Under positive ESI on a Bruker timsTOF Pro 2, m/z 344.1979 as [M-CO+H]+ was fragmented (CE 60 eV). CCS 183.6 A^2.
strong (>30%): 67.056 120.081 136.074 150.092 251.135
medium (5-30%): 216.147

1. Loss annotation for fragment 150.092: C10H14N2O2
2. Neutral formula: C20H25N3O4
3. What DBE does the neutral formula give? 10
4. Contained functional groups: amide; lactam; alcohol; benzene ring
5. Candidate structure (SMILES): CC(O)(CN1Cc2ccccc2C1=O)C(=O)N1CC(NC(=O)C2CCC2)C1
